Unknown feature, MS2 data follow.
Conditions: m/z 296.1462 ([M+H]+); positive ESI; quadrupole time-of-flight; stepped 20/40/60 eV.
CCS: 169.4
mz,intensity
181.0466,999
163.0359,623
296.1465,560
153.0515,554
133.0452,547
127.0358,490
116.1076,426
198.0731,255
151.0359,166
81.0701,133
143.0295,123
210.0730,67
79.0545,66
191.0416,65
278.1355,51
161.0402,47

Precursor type [M+H]+; M(neutral) = 296.1462 - 1.0073 = 295.1389 Da.
Mass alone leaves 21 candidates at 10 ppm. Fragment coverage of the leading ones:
C11H25N3O2S2 +0.4 ppm, 56%
C16H19F2NO2 +1.8 ppm, 96%
C19H18FNO +5.7 ppm, 30%
C9H16F3N7O +7.0 ppm, 71%
The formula C16H19F2NO2 best accounts for the observed fragments, at +1.8 ppm and RDBE 7.
Fragment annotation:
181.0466 C10H7F2O+, loss of C6H13NO
163.0359 C10H5F2+, loss of C6H15NO2
153.0515 C9H7F2+, loss of C7H13NO2
133.0452 C9H6F+, loss of C7H14FNO2
127.0358 C7H5F2+, loss of C9H15NO2
Fragment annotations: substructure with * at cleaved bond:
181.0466 *C(=O)C1CC1c1ccc(F)cc1F
153.0515 *C1CC1c1ccc(F)cc1F
127.0358 *C(*)c1ccc(F)cc1F
Taken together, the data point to O=C(NCCC1CCCO1)C1CC1c1ccc(F)cc1F (C16H19F2NO2).
